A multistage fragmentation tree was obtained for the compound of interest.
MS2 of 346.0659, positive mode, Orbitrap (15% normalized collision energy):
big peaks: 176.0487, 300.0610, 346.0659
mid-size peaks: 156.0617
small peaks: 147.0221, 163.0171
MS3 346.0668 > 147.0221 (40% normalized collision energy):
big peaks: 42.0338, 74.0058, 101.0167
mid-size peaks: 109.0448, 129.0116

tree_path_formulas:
C13H14F2N3O4S+ -(C9H7F2NO2)-> C4H7N2O2S+
{"adduct": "[M+H]+", "formula": "C13H13F2N3O4S", "smiles": "CN(C(C(=O)O)c1c(F)cccc1F)S(=O)(=O)c1cn(C)cn1"}
